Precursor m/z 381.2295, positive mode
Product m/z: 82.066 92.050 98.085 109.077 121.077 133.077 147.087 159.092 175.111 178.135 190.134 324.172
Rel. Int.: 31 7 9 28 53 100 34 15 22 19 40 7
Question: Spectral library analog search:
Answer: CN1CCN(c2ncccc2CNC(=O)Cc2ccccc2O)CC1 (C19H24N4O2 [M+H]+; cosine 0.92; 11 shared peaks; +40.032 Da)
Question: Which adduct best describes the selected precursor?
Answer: [M+H]+
Question: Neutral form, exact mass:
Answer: 380.2212
Question: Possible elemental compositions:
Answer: C19H37FO2S2 (+0.8 ppm), C22H28N4O2 (+2.6 ppm), C14H33ClN8S (-4.0 ppm), C19H34F2O3S (+6.7 ppm); 43 CHNOPSFCl formulas within 10 ppm
Question: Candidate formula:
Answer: C22H28N4O2
Question: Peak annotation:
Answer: 190.134 C11H16N3+, 133.077 C8H9N2+, 121.077 C7H9N2+, 109.077 C6H9N2+, 82.066 C5H8N+
Question: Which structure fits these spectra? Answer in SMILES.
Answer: Cc1cc2c(cc1C)OC(C(=O)NCc1cccnc1N1CCN(C)CC1)C2
Question: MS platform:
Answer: Bruker timsTOF Pro 2
Question: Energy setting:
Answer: 40 eV
Question: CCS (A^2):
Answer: 189.4
